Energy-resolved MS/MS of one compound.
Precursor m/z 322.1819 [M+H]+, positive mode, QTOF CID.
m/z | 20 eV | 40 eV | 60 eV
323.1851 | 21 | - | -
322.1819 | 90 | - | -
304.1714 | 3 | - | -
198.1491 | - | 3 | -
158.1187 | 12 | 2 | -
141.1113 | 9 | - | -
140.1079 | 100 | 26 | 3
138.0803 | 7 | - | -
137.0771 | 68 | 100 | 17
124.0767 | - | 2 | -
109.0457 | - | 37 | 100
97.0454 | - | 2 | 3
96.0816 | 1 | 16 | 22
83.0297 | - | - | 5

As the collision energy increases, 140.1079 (C8H14NO+) gives way to 109.0457 (C7H6F+) as the dominant ion.
- Formula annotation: C18H24FNO3
- Structure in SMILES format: CC(C)(C(=O)N1CCCC(CCC(=O)O)C1)c1ccc(F)cc1
